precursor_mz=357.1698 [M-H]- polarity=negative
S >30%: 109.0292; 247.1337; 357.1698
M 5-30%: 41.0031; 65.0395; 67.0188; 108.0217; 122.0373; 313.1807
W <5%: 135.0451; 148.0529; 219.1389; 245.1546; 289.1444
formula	C21H26O5
fragments	247.1337 C15H19O3-, 122.0373 C7H6O2-, 109.0292 C6H5O2-
np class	Polyketides; Aromatic polyketides
smiles	C(CCCCCCc1ccc(O)c(O)c1)CC(=O)c1c(O)cccc1O
name	Malabaricone C
main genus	Myristica
instrument	Orbitrap ID-X, MSn scans merged into one pseudo-MS2
collision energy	NCE 20/40/45/60 merged
